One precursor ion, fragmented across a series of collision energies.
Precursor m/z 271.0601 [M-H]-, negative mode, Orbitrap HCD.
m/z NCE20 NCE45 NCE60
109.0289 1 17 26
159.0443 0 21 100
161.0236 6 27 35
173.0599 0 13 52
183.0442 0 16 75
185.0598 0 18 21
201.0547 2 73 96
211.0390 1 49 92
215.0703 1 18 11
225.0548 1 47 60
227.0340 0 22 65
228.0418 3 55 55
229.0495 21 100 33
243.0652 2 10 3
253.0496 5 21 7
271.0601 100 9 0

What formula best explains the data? C15H12O5. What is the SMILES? O=C1COc2cc(O)ccc2-c2cc(O)c(O)cc2C1. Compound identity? Protosappanin A.
